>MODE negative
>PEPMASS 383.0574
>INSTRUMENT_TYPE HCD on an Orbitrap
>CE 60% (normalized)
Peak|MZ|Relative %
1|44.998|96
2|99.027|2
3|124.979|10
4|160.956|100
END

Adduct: [M+HCOO]-
Neutral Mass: 338.0589
Formula: C16H16Cl2N2O2
Precursor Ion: C17H17Cl2N2O4-
Rdbe: 9
Smiles: O=C(CCCOc1ccc(Cl)cc1Cl)NCc1ccncc1
Name: 4-(2,4-dichlorophenoxy)-N-(pyridin-4-ylmethyl)butanamide
